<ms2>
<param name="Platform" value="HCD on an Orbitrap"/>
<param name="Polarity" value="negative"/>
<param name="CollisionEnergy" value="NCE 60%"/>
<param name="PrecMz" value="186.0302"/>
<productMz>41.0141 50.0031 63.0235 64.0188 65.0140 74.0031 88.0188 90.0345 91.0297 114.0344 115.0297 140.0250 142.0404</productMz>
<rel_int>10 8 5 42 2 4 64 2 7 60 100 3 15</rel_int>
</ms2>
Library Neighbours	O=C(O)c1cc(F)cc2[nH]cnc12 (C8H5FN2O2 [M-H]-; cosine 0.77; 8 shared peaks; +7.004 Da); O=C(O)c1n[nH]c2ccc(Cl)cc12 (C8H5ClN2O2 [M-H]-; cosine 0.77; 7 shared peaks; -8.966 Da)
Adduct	[M-H]-
Neutral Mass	187.0382
Candidate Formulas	C6H9ClF3N (-0.5 ppm), C9H5N3O2 (-3.7 ppm)
Formula	C9H5N3O2
Fragments	142.0404 C8H4N3-, 140.0250 C8H2N3-, 115.0297 C7H3N2-
Smiles	N#Cc1ccn2ncc(C(=O)O)c2c1
